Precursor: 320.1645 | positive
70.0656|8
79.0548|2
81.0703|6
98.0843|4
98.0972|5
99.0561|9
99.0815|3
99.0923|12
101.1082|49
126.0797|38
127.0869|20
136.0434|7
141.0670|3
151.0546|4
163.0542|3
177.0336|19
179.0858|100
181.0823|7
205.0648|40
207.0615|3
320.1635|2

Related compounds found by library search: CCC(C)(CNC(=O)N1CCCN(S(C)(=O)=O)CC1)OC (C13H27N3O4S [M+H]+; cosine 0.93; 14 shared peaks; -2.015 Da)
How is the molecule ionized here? [M+H]+
Which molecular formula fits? C13H25N3O4S
Ion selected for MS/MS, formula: C13H26N3O4S+
Fragment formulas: 205.0648 C7H13N2O3S+; 179.0858 C6H15N2O2S+; 127.0869 C6H11N2O+; 126.0797 C6H10N2O+; 101.1082 C5H13N2+
Which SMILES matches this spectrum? C1(NC(=O)N2CCCN(S(C)(=O)=O)CC2)CCOC1(C)C
Title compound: N-(2,2-dimethyloxolan-3-yl)-4-methanesulfonyl-1,4-diazepane-1-carboxamide
MS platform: Bruker timsTOF Pro 2
Collision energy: 40 eV
Collision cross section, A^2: 164.6
